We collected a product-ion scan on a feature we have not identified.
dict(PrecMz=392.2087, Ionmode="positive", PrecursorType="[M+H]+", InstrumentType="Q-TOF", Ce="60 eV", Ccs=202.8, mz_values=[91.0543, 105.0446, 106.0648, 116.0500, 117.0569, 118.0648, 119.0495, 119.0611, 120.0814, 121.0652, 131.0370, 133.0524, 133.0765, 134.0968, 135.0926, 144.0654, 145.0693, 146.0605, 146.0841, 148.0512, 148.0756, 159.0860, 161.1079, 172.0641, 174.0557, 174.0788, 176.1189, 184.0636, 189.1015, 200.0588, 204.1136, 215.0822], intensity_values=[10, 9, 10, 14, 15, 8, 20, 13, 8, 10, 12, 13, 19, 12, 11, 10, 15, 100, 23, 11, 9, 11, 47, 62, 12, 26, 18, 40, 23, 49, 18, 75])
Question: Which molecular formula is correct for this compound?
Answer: C22H25N5O2
Question: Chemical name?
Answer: 1-(4-methoxyphenyl)-5-methyl-N-[5-(piperidin-1-yl)pyridin-2-yl]-1H-pyrazole-3-carboxamide
Question: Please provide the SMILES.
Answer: COc1ccc(-n2nc(C(=O)Nc3ccc(N4CCCCC4)cn3)cc2C)cc1
